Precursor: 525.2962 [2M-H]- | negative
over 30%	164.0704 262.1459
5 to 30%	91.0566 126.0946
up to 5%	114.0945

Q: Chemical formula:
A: C15H21NO3
Q: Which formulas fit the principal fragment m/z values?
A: 262.1459 C15H20NO3-; 164.0704 C9H10NO2-; 91.0566 C7H7-
Q: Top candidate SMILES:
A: CC(C)CCC(=O)NC(Cc1ccccc1)C(=O)O
Q: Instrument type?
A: Bruker timsTOF Pro 2
Q: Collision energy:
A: 40 eV
Q: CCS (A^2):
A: 231.1
